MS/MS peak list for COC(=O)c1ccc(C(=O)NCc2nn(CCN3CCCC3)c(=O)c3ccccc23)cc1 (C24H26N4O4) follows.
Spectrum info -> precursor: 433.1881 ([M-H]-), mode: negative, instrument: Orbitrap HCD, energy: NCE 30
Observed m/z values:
MZ;Int.
102.0343;26
121.0289;5
242.1292;41
266.0818;8
406.1773;100
415.1784;11
433.1884;32
